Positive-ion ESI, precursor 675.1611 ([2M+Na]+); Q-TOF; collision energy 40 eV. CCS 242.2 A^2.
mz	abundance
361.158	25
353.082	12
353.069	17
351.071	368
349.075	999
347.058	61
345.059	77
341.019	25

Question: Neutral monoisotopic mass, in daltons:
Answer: 326.0856
Question: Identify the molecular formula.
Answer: C15H19ClN2O2S
